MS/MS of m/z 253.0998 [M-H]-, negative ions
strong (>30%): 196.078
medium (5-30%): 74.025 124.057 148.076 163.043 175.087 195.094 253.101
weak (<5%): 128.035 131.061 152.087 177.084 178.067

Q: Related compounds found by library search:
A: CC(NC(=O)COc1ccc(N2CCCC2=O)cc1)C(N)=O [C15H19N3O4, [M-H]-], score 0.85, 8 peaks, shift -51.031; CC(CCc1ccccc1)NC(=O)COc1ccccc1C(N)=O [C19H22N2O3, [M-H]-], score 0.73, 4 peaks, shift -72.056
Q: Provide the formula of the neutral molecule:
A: C12H15FN2O3
Q: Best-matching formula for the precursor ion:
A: C12H14FN2O3-
Q: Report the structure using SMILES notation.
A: Cc1ccc(F)c(OCC(=O)NC(C)C(N)=O)c1
Q: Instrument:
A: Bruker timsTOF Pro 2
Q: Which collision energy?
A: 20 eV
Q: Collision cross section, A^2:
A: 160.1
